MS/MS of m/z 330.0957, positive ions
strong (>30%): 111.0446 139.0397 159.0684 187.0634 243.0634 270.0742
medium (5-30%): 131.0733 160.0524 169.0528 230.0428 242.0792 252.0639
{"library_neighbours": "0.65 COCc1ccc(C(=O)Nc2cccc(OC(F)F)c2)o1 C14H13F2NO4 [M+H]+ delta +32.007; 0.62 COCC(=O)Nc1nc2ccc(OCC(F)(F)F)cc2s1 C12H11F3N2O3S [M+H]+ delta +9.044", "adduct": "[M+H]+", "neutral_mass": "329.0875", "formula": "C15H14F3NO4", "fragments": "270.0742 C13H11F3NO2+; 252.0639 C13H9F3NO+; 242.0792 C12H11F3NO+; 159.0684 C10H9NO+", "smiles": "COCc1ccc(C(=O)Nc2cccc(OCC(F)(F)F)c2)o1", "instrument": "Bruker timsTOF Pro 2", "collision_energy": "40 eV", "ccs": "176.0"}
